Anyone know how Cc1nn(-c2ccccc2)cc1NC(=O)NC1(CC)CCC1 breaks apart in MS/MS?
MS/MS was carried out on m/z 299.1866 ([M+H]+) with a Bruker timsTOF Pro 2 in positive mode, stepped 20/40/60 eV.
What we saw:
130.0661 12
157.0765 19 C10H9N2+
174.1033 6 C10H12N3+
200.0823 100 C11H10N3O+
299.1870 55 C17H23N4O+
